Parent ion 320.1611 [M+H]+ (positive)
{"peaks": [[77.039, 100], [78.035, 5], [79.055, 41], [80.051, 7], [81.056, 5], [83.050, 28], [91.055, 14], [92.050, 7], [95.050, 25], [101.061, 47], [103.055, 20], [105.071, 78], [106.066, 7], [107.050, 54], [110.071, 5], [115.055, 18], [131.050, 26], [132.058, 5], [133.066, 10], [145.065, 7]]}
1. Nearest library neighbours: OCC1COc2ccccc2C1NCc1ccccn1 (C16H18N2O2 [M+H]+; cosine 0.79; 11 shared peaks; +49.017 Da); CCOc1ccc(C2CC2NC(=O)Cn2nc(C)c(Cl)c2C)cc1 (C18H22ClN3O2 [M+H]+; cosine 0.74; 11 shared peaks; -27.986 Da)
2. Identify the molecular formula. C16H21N3O4
3. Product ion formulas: 107.050 C7H7O+, 105.071 C8H9+, 101.061 C5H9O2+, 79.055 C6H7+, 77.039 C6H5+
4. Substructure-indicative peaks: 91.055 = benzyl/tropylium; 77.039 = phenyl
5. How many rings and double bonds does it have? 8
6. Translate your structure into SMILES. OCc1cccc(OCc2cn(CC3(O)CCCOC3)nn2)c1
7. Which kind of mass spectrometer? Bruker timsTOF Pro 2
8. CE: 60 eV
9. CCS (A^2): 174.6
